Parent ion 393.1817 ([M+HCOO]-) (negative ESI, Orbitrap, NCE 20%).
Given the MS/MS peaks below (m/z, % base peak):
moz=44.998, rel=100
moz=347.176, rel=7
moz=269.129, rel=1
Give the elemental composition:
C22H24N2O2
Fragmentation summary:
347.176 C22H23N2O2-
SMILES:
CCn1cc(C(=O)NCC2(C(O)c3ccccc3)CC2)c2ccccc21
